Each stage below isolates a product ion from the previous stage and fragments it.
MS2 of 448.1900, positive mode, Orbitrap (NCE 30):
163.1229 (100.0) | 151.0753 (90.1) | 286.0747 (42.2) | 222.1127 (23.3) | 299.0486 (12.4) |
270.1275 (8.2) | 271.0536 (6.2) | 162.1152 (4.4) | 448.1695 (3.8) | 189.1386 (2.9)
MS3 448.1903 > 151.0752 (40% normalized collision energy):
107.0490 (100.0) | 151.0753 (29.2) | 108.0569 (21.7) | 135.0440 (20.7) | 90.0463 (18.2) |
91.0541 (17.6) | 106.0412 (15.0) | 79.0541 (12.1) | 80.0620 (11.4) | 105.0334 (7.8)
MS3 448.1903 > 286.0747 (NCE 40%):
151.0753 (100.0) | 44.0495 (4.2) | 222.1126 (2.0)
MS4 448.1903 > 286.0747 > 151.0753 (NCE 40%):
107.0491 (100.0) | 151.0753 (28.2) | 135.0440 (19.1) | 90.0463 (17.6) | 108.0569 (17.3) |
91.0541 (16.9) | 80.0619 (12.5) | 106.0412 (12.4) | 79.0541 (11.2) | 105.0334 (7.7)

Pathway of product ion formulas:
C22H30N3O5S+ -(C13H19N3O3S)-> C9H11O2+
C22H30N3O5S+ -(C10H14N2)-> C12H16NO5S+ -(C3H5NO3S)-> C9H11O2+
How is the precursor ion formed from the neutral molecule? [M+H]+. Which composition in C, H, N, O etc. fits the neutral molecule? C22H29N3O5S. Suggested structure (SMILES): COc1ccc(CC(=O)NCCS(=O)(=O)N2CCN(c3ccccc3)CC2)cc1OC.
